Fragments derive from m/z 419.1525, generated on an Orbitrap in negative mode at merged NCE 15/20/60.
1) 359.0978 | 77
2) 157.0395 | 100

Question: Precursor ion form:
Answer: [M+Cl]-
Question: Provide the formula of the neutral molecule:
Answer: C25H24N2O2
Question: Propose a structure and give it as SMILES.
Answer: COc1ccc2[nH]cc(CCNC(=O)C(c3ccccc3)c3ccccc3)c2c1
Question: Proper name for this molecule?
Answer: N-[2-(5-methoxy-1H-indol-3-yl)ethyl]-2,2-diphenylacetamide
